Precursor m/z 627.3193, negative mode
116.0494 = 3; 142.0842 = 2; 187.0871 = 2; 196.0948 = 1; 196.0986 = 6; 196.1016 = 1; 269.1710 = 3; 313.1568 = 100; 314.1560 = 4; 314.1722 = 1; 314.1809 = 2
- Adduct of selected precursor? [2M-H]-
- Neutral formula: C18H22N2O3
- So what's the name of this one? 4-[3-(1H-indol-1-yl)propanamido]cyclohexane-1-carboxylic acid
- Please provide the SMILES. O=C(CCn1ccc2ccccc21)NC1CCC(C(=O)O)CC1
- Which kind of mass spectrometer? Bruker timsTOF Pro 2
- Collision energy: 40 eV
- Collision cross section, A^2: 253.7
